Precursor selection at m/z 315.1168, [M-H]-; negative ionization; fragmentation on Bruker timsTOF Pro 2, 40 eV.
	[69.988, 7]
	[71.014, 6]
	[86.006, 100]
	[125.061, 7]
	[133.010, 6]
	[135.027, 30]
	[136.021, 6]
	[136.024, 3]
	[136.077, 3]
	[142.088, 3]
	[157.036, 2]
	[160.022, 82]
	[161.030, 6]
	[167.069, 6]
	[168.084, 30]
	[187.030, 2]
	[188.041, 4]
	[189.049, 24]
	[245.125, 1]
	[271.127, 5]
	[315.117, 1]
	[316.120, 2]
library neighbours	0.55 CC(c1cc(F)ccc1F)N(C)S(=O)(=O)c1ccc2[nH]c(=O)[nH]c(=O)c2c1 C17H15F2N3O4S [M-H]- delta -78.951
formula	C17H20N2O2S
fragments	189.049 C10H9N2S-, 160.022 C9H6NS-, 86.006 C3H4NS-
groups	carboxylic acid, secondary amine, benzene ring, thiazole
smiles	O=C(O)C1CCCCC1NCc1csc(-c2ccccc2)n1
